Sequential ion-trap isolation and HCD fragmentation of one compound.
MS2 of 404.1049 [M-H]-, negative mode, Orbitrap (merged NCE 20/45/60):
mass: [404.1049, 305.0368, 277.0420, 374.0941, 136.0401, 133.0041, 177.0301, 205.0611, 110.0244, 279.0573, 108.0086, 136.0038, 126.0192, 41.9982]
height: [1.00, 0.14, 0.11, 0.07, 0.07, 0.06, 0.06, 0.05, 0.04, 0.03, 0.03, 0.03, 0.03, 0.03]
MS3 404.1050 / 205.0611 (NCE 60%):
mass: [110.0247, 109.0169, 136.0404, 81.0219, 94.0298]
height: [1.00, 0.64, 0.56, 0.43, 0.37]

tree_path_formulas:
C19H16F2N3O5-, minus C9H7F2NO2 gives C10H9N2O3-
1. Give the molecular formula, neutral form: C19H17F2N3O5
2. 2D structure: CC1COC2Cn3cc(C(=O)NCc4ccc(F)cc4F)c(=O)c(O)c3C(=O)N12
3. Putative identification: Cabotegravir
